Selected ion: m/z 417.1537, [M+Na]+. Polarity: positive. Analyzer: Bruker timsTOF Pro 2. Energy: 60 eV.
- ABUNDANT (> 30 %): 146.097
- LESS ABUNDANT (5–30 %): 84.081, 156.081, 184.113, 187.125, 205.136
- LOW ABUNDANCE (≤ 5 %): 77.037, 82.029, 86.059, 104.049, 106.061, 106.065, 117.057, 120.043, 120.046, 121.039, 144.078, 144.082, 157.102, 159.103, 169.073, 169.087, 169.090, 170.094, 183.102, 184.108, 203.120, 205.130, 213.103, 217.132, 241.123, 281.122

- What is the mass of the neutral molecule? 394.1641
- Formula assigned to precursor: C21H22N4NaO4+
- MS2 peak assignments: 205.136 C12H17N2O+; 187.125 C12H15N2+; 156.081 C11H10N+; 146.097 C10H12N+; 84.081 C5H10N+
- Give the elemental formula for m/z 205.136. C12H17N2O+
- Fragment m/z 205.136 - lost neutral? C9H5N2NaO3
- Which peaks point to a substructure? 84.081 = tetrahydropyridinium (piperidine type)
- Molecular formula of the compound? C21H22N4O4
- RDB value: 13
- Which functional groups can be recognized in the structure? amide; lactam; benzene ring; furan
- Structure, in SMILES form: CN(C(=O)CCc1nc(-c2ccco2)no1)C1CCCN(c2ccccc2)C1=O
